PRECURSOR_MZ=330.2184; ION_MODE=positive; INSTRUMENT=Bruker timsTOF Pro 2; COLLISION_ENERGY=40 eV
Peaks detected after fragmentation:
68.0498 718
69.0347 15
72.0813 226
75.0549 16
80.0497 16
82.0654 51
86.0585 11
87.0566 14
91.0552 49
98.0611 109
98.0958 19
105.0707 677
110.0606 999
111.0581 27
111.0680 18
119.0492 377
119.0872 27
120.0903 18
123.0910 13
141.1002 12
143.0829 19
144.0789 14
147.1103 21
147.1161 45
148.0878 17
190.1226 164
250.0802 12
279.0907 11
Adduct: [M+H]+
Neutral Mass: 329.2103
Precursor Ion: C19H28N3O2+
Fragments: 190.1226 C12H16NO+; 110.0606 C6H8NO+; 98.0611 C5H8NO+; 72.0813 C4H10N+; 68.0498 C4H6N+
Formula: C19H27N3O2
Rdbe: 8
Groups: urea; benzene ring
Smiles: Cc1ccccc1C(C)(C)CNC(=O)N(C)Cc1c(C)noc1C
Name: 3-[(3,5-dimethyl-1,2-oxazol-4-yl)methyl]-3-methyl-1-[2-methyl-2-(2-methylphenyl)propyl]urea
